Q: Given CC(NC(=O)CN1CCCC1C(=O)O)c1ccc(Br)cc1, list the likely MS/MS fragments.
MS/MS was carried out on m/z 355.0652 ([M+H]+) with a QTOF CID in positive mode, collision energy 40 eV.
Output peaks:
70.0654 15
78.0465 4
82.0653 25
99.0917 5
100.0759 73
103.0543 7
104.0623 93
127.0867 37
128.0709 100
182.9809 67
309.0583 6
